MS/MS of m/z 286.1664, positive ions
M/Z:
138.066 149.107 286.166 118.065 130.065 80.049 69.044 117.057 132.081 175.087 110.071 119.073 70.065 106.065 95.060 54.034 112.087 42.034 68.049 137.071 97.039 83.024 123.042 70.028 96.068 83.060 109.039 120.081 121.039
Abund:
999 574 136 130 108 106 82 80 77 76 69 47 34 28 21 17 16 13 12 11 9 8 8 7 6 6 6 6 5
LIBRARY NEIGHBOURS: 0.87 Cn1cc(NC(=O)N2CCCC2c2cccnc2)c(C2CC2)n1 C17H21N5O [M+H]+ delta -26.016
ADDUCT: [M+H]+
FORMULA: C15H19N5O
DIAGNOSTIC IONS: 70.065 = pyrrolinium (proline/pyrrolidine immonium)
SMILES: c1c(C)nn(C)c1NC(=O)N1CCCC1c1cccnc1
INSTRUMENT: Orbitrap ID-X
COLLISION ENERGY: NCE 20/30/60 merged
